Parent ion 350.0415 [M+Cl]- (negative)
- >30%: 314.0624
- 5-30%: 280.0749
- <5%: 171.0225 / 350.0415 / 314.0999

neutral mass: 315.0711
candidate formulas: C9H15F6NO2S (-2.1 ppm), C12H17N3O3S2 (+3.1 ppm), C9H13ClF3N5O2 (+3.5 ppm), C10H14N5O5P (-3.7 ppm); 31 CHNOPSFCl formulas within 5 ppm
formula: C12H17N3O3S2
fragments: 314.0624 C12H16N3O3S2-
groups: aniline nitrogen, sulfonamide, benzene ring
smiles: NS(=O)(=O)c1ccc(NC(=S)NCC2CCCO2)cc1
instrument: Orbitrap ID-X
collision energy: NCE 15%
